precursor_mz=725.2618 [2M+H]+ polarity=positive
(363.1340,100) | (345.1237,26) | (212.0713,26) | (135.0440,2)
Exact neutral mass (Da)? 362.1267. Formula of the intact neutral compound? C21H18N2O4. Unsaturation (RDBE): 14. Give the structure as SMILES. O=C(O)c1cccc(CNC(=O)c2cccn(Cc3ccccc3)c2=O)c1. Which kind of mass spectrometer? Bruker timsTOF Pro 2. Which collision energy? 40 eV. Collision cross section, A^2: 250.2.
